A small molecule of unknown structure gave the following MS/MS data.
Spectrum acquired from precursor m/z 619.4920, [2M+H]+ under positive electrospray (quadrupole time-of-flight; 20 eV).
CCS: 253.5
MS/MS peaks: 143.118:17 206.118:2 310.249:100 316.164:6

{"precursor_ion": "C34H63N6O4+", "formula": "C17H31N3O2", "rdbe": "4", "smiles": "CCC(=O)N1CCC(NC(=O)NC(C)CC2CCCCC2)C1", "name": "1-[(2R)-1-cyclohexylpropan-2-yl]-3-(1-propanoylpyrrolidin-3-yl)urea"}
